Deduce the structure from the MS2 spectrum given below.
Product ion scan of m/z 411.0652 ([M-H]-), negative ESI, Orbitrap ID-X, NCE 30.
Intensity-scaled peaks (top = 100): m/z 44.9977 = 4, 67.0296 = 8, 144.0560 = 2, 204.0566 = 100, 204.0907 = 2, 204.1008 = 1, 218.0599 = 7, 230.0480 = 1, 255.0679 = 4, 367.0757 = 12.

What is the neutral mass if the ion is [M-H]-? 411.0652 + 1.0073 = 412.0725 Da.
Formula: C20H14ClFN4O3, -3.3 ppm, RDBE 15 (one of 133 candidates at 5 ppm).
Annotated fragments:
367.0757 C19H13ClFN4O-, loss of carbon dioxide (CO2)
67.0296 C3H3N2-, loss of C17H10ClFN2O3
44.9977 CHO2-, loss of C19H12ClFN4O
Spectrum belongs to 7-(4-CHLOROPHENYL)-3-[(4-FLUOROPHENYL)CARBAMOYL]-4H,7H-PYRAZOLO[1,5-A]PYRIMIDINE-5-CARBOXYLIC ACID (C20H14ClFN4O3); structure given as O=C(O)C1=CC(c2ccc(Cl)cc2)n2ncc(C(=O)Nc3ccc(F)cc3)c2N1.
